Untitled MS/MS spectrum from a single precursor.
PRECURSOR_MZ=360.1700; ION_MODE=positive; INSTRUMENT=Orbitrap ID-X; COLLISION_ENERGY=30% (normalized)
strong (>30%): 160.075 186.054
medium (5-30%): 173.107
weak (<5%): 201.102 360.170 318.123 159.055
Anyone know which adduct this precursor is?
[M+H]+
MolecularFormula:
C22H21N3O2
Any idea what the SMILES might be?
CC(C)n1ccc2c(NC(=O)c3cn(C)c(=O)c4ccccc34)cccc21
